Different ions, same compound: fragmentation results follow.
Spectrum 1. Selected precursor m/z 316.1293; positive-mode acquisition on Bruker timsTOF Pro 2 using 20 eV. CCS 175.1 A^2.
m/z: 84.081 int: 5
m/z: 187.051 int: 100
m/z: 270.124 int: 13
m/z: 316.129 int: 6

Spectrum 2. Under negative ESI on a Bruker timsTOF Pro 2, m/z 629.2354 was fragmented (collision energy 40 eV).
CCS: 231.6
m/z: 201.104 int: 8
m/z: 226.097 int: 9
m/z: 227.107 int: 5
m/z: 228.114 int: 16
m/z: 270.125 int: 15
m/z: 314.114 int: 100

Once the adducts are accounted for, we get 315.1220 from 316.1293 as [M+H]+; 315.1213 from 629.2354 as [2M-H]-.
FORMULA	C16H17N3O4
FRAGMENTS	from the [2M-H]- precursor, 314.114 C16H16N3O4-, 270.125 C15H16N3O2-, 228.114 C13H14N3O-, 226.097 C13H12N3O-
SMILES	Cc1nc(-c2cccc(C(=O)N3CCCCC3C(=O)O)c2)no1
NAME	(2R)-1-[3-(5-methyl-1,2,4-oxadiazol-3-yl)benzoyl]piperidine-2-carboxylic acid
